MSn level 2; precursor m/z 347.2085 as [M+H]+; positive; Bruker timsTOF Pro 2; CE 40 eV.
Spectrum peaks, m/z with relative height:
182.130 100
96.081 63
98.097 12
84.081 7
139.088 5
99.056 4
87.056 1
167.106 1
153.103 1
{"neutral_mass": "346.2005", "candidate_formulas": "C18H26N4O3 (+2.1 ppm), C18H34O2S2 (+3.5 ppm), C13H26F4N4O2 (+5.9 ppm), C18H31FO3S (+9.9 ppm); 28 CHNOPSFCl formulas within 10 ppm", "formula": "C18H26N4O3", "precursor_ion": "C18H27N4O3+", "diagnostic_ions": "84.081 = tetrahydropyridinium (piperidine type)", "smiles": "COc1ccccc1NC(=O)CCN1CCCC(N2CCNC2=O)C1"}
